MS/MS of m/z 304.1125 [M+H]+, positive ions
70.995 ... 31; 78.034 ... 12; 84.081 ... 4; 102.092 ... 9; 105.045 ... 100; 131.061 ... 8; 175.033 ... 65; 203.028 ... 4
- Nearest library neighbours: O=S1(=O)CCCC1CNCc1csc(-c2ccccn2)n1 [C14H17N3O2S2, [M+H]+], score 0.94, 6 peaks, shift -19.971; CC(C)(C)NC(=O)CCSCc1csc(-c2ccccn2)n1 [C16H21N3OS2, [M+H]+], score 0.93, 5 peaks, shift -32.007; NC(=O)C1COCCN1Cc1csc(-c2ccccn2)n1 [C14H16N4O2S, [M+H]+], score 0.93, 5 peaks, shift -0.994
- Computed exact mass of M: 303.1041
- Deduce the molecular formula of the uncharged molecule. C15H17N3O2S
- Assign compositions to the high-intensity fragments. 175.033 C9H7N2S+, 102.092 C5H12NO+, 78.034 C5H4N+
- In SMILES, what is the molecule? CC1CN(C(=O)Cc2csc(-c3ccccn3)n2)CCO1
- MS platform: Bruker timsTOF Pro 2
- CE: 60 eV
- Collision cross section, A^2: 170.8
